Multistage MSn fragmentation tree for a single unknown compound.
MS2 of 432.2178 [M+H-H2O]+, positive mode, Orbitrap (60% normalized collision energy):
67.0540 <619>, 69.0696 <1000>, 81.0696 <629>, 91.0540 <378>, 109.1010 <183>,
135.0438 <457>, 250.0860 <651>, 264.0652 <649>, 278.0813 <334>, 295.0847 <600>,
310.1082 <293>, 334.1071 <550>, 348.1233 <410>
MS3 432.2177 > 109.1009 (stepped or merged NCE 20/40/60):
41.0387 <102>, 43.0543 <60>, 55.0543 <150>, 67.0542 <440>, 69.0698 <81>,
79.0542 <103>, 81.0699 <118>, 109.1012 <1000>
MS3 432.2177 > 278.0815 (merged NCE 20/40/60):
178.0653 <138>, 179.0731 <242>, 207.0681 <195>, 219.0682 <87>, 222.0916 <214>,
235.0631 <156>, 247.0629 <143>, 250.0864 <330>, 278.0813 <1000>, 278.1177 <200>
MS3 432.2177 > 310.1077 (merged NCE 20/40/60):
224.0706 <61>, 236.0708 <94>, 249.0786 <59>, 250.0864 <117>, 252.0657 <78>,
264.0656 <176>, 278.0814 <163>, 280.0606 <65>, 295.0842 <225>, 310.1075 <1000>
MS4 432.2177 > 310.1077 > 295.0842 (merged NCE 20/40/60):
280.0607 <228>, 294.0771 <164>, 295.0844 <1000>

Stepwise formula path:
C27H30NO4+ -(C19H17NO4)-> C8H13+
C27H30NO4+ -(C10H18O)-> C17H12NO3+
C27H30NO4+ -(C9H14)-> C18H16NO4+ -(CH3)-> C17H13NO4+
{"formula": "C27H31NO5", "smiles": "COc1ccc(C2(O)c3c(ccc4c3OC(C)(CCC=C(C)C)C=C4)NC(=O)C2OC)cc1"}
